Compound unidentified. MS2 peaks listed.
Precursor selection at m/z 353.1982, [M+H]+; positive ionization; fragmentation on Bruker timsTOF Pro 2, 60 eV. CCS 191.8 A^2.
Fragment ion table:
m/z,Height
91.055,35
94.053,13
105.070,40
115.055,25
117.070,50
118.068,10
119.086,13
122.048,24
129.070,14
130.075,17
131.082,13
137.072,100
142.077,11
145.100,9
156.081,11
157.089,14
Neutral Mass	352.1899
Precursor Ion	C20H25N4O2+
Fragments	137.072 C7H9N2O+; 129.070 C10H9+; 122.048 C6H6N2O+; 119.086 C9H11+; 117.070 C9H9+; 115.055 C9H7+; 105.070 C8H9+; 91.055 C7H7+
Formula	C20H24N4O2
Groups	benzene ring; pyrazole
Smiles	Cc1ccc(C2(c3noc(-c4cc(C(C)C)[nH]n4)n3)CCOCC2)cc1
Name	3-[4-(4-methylphenyl)oxan-4-yl]-5-[5-(propan-2-yl)-1H-pyrazol-3-yl]-1,2,4-oxadiazole
